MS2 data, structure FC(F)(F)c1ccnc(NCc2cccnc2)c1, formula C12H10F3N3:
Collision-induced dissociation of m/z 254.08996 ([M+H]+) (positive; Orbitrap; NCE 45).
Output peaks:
65.03873 [78]; 80.04958 [92] "C5H6N+";
92.04969 [1000] "C6H6N+"; 93.05751 [493] "C6H7N+";
168.06911 [42] "C11H8N2+"; 237.06503 [110] "C12H8F3N2+";
254.09155 [292] "C12H11F3N3+"
